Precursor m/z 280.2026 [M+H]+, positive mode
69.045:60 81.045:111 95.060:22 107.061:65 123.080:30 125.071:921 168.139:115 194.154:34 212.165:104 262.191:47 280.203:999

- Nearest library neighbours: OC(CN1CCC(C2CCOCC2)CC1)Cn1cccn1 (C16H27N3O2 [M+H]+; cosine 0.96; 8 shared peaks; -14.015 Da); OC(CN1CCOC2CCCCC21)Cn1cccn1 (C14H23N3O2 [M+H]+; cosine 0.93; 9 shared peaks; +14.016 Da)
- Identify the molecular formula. C15H25N3O2
- What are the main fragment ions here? 262.191 C15H24N3O+, 212.165 C12H22NO2+, 194.154 C12H20NO+, 168.139 C10H18NO+, 125.071 C6H9N2O+, 107.061 C6H7N2+, 81.045 C4H5N2+, 69.045 C3H5N2+
- Losses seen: H2O (water) to 262.191
- Deduced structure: OC(CN1CCCC2(CCOCC2)C1)Cn1cccn1
- Instrument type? Bruker timsTOF Pro 2
- Collision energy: 20/40/60 eV combined
- CCS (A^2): 163.0
